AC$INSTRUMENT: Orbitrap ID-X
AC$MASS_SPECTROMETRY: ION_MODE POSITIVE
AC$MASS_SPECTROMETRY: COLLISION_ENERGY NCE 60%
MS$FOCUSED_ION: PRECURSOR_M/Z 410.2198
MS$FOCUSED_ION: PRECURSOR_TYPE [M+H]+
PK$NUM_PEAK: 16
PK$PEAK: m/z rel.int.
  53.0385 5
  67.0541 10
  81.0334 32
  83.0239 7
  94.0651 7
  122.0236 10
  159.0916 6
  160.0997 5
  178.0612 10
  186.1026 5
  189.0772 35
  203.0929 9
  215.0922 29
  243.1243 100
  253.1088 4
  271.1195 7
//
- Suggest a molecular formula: C22H27N5O3
- Propose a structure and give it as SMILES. Cc1noc(-c2ccc(N3CCCC(C(=O)NC(C)CCc4ccco4)C3)nc2)n1
